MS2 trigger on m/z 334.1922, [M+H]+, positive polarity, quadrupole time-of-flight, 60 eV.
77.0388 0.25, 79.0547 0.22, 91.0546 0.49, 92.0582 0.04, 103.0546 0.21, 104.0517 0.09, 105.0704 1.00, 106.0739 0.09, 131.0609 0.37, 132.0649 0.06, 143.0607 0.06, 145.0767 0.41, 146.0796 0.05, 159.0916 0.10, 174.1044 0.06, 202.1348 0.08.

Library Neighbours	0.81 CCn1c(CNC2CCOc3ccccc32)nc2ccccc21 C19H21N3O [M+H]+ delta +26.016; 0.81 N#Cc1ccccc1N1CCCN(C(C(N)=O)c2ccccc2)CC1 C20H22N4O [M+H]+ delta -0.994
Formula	C21H23N3O
Groups	amide; aniline nitrogen; nitrile; benzene ring
Smiles	N#Cc1ccc(N2CCCN(C(=O)CCc3ccccc3)CC2)cc1
